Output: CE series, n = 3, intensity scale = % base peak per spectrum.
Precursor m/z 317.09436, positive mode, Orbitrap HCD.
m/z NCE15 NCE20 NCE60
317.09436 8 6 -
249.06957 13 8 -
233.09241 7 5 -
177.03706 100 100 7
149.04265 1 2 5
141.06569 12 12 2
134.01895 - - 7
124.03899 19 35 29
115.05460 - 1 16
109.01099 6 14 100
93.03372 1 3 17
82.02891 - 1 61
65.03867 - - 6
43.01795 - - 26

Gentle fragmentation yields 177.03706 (C10H9OS+) as the main ion, while stronger fragmentation makes 109.01099 (C6H5S+) the main ion.
Note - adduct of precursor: [M+H]+. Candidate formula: C16H16N2O3S. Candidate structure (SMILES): Cc1noc(C)c1C(=O)NCC(c1ccco1)c1cccs1.
